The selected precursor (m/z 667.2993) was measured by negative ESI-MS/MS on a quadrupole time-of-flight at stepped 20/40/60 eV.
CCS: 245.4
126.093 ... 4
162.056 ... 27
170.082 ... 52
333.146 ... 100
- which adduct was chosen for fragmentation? [2M-H]-
- Formula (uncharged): C17H22N2O5
- Write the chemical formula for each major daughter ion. 333.146 C17H21N2O5-; 170.082 C8H12NO3-; 162.056 C9H8NO2-; 126.093 C7H12NO-
- Double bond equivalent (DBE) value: 8
- Predicted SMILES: CC1Oc2ccccc2N(CCC(=O)NC(C(=O)O)C(C)C)C1=O
